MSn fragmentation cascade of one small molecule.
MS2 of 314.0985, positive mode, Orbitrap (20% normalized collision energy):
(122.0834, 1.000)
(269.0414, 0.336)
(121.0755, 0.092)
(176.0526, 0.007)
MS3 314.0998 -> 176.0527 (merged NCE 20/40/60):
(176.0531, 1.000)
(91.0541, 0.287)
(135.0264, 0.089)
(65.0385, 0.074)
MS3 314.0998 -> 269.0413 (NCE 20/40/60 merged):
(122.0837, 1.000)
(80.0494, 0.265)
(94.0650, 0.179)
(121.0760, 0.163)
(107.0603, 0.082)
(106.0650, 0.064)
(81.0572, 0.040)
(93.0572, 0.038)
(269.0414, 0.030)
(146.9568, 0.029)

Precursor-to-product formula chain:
C13H20N3O2S2+ -(C2H7N)-> C11H13N2O2S2+
ADDUCT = [M+H]+
FORMULA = C13H19N3O2S2
SMILES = C(CNS(=O)(=O)c1cccs1)(c1cccn1C)N(C)C
